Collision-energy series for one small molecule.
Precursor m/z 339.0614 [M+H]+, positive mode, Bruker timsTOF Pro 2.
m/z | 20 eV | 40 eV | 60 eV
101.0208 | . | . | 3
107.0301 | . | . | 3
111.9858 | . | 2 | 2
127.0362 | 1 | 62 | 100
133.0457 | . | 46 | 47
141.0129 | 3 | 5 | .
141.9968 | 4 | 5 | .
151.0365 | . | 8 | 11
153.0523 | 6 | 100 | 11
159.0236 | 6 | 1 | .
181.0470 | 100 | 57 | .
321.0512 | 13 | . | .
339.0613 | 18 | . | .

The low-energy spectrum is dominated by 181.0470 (C10H7F2O+), the high-energy spectrum by 127.0362 (C7H5F2+).
{"formula": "C15H12F2N2O3S", "smiles": "O=C(O)c1csc(CNC(=O)C2CC2c2c(F)cccc2F)n1", "name": "2-({[2-(2,6-difluorophenyl)cyclopropyl]formamido}methyl)-1,3-thiazole-4-carboxylic acid"}
